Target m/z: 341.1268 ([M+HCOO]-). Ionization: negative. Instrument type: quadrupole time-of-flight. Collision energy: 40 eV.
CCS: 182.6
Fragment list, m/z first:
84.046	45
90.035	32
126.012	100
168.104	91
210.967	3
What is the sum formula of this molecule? C15H21ClN2O2
Molecular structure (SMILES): CC(C)(CO)NC(=O)C1CCN(c2ccccc2Cl)C1
Name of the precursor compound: 1-(2-chlorophenyl)-N-(1-hydroxy-2-methylpropan-2-yl)pyrrolidine-3-carboxamide
